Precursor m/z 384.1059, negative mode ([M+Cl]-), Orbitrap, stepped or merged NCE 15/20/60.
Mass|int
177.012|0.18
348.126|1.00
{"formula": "C19H19N5S"}
